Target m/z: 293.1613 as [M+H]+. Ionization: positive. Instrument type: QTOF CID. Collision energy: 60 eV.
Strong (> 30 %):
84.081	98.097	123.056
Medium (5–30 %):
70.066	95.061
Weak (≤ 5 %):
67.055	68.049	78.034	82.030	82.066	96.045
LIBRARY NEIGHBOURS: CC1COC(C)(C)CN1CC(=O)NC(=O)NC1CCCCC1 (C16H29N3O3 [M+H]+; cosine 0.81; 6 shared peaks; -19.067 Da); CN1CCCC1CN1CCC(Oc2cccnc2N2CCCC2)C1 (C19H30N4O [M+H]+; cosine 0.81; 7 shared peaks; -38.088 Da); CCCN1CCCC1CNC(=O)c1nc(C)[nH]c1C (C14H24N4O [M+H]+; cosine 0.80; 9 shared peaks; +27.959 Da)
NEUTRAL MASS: 292.1535
CANDIDATE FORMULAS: C14H20N4O3 (+1.7 ppm), C12H22F2N4S (+2.4 ppm), C14H28O2S2 (+3.3 ppm), C14H23ClF2N2 (+7.7 ppm), C11H24N4O3S (-9.9 ppm); 14 CHNOPSFCl formulas within 10 ppm
FORMULA: C14H20N4O3
FRAGMENTS: 123.056 C6H7N2O+; 98.097 C6H12N+; 95.061 C5H7N2+; 84.081 C5H10N+; 70.066 C4H8N+
GROUPS: amide, lactam
SMILES: Cc1nc(C(=O)N(C)C2CCCCNC2=O)c(=O)[nH]c1C
NAME: N,5,6-trimethyl-3-oxo-N-(2-oxoazepan-3-yl)-3,4-dihydropyrazine-2-carboxamide
